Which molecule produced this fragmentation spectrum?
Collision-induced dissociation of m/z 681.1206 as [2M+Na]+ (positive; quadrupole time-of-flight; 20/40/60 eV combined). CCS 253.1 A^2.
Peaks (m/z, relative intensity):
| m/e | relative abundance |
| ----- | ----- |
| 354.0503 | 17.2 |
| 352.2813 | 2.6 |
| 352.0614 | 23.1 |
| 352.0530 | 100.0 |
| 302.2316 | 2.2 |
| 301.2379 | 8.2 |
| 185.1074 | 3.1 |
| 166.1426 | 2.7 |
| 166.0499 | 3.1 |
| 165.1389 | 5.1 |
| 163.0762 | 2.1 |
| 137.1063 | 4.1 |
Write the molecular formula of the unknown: C13H13F2N3O3S
Suggested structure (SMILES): O=S1(=O)CCc2nnc(-c3cccc(OC(F)F)c3)n2CC1
